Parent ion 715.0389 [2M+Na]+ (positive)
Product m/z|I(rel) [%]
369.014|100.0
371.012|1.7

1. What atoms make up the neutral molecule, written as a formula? C16H11FN2O2S2
2. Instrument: Bruker timsTOF Pro 2
3. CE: 40 eV
4. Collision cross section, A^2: 243.8
